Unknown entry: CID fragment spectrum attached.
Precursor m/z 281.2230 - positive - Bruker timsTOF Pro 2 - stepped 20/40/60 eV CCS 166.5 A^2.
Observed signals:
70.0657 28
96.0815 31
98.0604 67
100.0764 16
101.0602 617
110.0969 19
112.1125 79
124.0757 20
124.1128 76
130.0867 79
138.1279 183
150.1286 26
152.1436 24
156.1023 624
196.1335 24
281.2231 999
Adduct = [M+H]+
Formula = C16H28N2O2
Smiles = COC(=O)CCCN1CCC2C(CCCN2C2CC2)C1
Name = methyl 4-(1-cyclopropyl-decahydro-1,6-naphthyridin-6-yl)butanoate
